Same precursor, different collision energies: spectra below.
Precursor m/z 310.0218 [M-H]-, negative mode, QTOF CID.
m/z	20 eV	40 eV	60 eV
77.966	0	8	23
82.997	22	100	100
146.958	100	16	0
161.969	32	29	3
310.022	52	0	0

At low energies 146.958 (C4H3O2S2-) dominates the spectrum; 82.997 (C4H3S-) does so at high energies.
Label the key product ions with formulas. 161.969 C4H4NO2S2-, 146.958 C4H3O2S2-, 82.997 C4H3S-, 77.966 NO2S-
Predicted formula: C13H13NO4S2
Please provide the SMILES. O=C(O)C(Cc1ccccc1)NS(=O)(=O)c1cccs1
